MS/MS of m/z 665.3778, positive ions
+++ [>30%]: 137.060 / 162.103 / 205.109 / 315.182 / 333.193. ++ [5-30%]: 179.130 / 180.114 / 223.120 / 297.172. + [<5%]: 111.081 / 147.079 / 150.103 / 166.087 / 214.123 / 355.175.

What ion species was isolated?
[2M+H]+
Composition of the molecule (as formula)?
C17H24N4O3
Canonical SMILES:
CCc1oc(C(=O)NCC2CC(c3nncn3C)CC2O)cc1C
Instrument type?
Bruker timsTOF Pro 2
Which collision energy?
60 eV
Collision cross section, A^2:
253.7
